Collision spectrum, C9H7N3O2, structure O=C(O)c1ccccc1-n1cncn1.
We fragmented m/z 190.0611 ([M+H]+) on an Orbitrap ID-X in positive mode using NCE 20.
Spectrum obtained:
190.061: 1000 = C9H8N3O2+
172.050: 302 = C9H6N3O+
163.050: 22
146.023: 29
145.039: 181
